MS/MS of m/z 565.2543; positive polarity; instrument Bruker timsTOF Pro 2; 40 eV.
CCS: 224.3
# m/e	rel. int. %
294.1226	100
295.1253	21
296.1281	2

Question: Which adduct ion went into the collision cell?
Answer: [2M+Na]+
Question: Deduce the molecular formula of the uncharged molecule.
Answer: C15H17N3O2
